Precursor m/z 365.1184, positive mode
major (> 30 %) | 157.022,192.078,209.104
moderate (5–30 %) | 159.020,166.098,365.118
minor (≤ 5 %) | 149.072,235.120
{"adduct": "[M+H]+", "formula": "C17H18ClFN4O2", "fragments": "209.104 C9H13N4O2+; 157.022 C8H7ClF+", "smiles": "c1cc(C(C)NC(=O)N2CCc3c(ncn(C)c3=O)C2)c(Cl)cc1F", "instrument": "Bruker timsTOF Pro 2", "collision_energy": "20 eV", "ccs": "185.6"}
